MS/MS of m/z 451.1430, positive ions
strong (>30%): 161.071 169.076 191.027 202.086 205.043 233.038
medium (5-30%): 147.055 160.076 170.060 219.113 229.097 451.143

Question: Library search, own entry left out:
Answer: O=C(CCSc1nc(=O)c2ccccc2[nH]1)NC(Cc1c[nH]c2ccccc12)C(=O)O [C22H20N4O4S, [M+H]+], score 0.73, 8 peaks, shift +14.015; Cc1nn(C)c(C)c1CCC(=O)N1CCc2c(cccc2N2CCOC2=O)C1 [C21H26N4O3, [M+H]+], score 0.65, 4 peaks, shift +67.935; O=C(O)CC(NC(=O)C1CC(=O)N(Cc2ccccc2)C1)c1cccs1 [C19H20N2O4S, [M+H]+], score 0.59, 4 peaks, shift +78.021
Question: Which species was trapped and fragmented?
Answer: [M+H]+
Question: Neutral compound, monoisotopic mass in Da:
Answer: 450.1362
Question: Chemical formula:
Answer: C23H22N4O4S
Question: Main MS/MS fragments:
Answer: 233.038 C11H9N2O2S+, 229.097 C13H13N2O2+, 205.043 C10H9N2OS+, 202.086 C12H12NO2+, 191.027 C9H7N2OS+, 169.076 C11H9N2+, 161.071 C9H9N2O+, 160.076 C10H10NO+
Question: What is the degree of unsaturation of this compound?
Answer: 15
Question: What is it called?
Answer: methyl rac-(2S)-3-(1H-indol-3-yl)-2-[[2-[(4-oxo-3H-quinazolin-2-yl)methylsulfanyl]acetyl]amino]propanoate
Question: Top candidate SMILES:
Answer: COC(=O)C(Cc1c[nH]c2ccccc12)NC(=O)CSCc1nc(=O)c2ccccc2[nH]1
Question: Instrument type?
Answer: Orbitrap ID-X
Question: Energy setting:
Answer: merged NCE 20/30/60
